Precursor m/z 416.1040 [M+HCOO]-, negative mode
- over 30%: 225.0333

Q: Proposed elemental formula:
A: C17H17N5O3S
Q: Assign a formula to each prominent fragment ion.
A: 225.0333 C9H9N2O3S-
Q: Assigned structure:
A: Cc1cc(S(N)(=O)=O)cc(NC(=O)c2cccc(-n3ccnn3)c2)c1C
Q: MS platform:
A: Orbitrap ID-X
Q: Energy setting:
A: 60% (normalized)
